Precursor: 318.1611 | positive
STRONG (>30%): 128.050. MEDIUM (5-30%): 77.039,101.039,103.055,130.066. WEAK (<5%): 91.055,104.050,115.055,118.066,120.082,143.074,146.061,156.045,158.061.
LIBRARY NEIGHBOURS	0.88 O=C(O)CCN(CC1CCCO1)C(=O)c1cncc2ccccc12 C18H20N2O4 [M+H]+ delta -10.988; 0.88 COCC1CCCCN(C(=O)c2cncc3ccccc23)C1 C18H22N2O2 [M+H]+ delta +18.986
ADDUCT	[M+H]+
NEUTRAL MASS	317.1528
FORMULA	C20H19N3O
FRAGMENTS	130.066 C9H8N+; 128.050 C9H6N+; 103.055 C8H7+; 101.039 C8H5+; 77.039 C6H5+
SMILES	O=C(c1cncc2ccccc12)N1CCN(c2ccccc2)CC1
INSTRUMENT	Bruker timsTOF Pro 2
COLLISION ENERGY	60 eV
CCS	182.1
